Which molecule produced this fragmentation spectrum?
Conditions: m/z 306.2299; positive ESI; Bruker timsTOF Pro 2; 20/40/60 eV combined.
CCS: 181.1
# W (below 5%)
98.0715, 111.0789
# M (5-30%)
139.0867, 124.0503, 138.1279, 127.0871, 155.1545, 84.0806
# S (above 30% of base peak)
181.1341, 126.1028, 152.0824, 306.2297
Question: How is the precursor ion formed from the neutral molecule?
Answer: [M+H]+
Question: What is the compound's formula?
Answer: C16H27N5O
Question: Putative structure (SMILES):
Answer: CCc1cc(NC(=O)NC2CCN(CC3CC3)CC2)n(C)n1
Question: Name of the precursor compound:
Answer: 1-[1-(cyclopropylmethyl)piperidin-4-yl]-3-(3-ethyl-1-methyl-1H-pyrazol-5-yl)urea
